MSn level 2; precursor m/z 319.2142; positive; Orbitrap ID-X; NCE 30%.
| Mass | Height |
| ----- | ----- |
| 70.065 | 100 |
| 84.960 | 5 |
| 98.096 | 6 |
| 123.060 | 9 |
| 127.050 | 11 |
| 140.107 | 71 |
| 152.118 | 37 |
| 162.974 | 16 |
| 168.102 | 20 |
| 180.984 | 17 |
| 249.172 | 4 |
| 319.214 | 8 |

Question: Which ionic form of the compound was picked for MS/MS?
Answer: [M+H]+
Question: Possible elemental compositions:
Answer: C14H27FN4O3 (+0.6 ppm), C15H31N2O3P (-1.0 ppm), C16H31ClN2O2 (-1.5 ppm), C17H26N4O2 (+4.2 ppm); 5 CHNOPSFCl formulas within 5 ppm
Question: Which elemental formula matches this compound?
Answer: C17H26N4O2
Question: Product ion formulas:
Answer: 168.102 C9H14NO2+; 152.118 C8H14N3+; 140.107 C8H14NO+; 98.096 C6H12N+; 70.065 C4H8N+
Question: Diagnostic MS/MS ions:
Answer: 70.065 = pyrrolinium (proline/pyrrolidine immonium)
Question: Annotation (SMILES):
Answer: C(C)CC(=O)N1CCCC1C(=O)N1CCC(c2nccn2C)C1
